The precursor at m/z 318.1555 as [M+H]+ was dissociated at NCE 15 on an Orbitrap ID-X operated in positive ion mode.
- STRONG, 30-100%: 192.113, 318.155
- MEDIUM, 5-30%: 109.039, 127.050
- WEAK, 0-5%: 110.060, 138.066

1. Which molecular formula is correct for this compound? C15H19N5O3
2. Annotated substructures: amide; methoxy; piperidine; imidazole; pyrimidine
3. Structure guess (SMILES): COc1cnc(OC2CCN(C(=O)c3cncn3C)CC2)nc1
